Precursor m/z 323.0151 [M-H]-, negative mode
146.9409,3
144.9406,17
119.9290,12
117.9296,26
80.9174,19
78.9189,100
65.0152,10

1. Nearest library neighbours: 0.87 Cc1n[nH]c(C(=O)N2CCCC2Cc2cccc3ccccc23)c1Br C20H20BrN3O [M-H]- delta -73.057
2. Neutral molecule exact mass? 324.0222
3. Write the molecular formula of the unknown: C12H13BrN4O2
4. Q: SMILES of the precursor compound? CCOc1ncccc1CNC(=O)c1[nH]ncc1Br
5. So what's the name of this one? 4-bromo-N-[(2-ethoxypyridin-3-yl)methyl]-1H-pyrazole-5-carboxamide
6. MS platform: Bruker timsTOF Pro 2
7. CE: 60 eV
8. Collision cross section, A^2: 170.2
